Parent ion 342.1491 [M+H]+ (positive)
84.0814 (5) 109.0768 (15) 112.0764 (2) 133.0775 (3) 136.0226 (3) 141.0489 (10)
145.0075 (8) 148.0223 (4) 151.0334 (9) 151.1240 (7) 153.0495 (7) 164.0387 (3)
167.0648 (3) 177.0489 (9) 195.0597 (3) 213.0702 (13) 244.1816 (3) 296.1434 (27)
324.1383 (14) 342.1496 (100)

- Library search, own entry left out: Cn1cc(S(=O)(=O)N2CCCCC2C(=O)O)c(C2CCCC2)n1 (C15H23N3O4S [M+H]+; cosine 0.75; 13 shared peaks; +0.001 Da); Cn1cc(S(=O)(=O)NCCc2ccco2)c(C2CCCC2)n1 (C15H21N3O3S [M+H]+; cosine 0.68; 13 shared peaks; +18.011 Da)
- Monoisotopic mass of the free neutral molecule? 341.1409
- What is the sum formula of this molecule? C15H23N3O4S
- Annotated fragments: 324.1383 C15H22N3O3S+, 296.1434 C14H22N3O2S+, 109.0768 C6H9N2+
- Can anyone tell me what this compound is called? 1-[(3-cyclopentyl-1-methyl-1H-pyrazol-4-yl)sulfonyl]piperidine-3-carboxylic acid
- What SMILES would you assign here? Cn1cc(S(=O)(=O)N2CCCC(C(=O)O)C2)c(C2CCCC2)n1
- Which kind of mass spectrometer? Bruker timsTOF Pro 2
- Which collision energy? stepped 20/40/60 eV
- CCS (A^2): 177.2
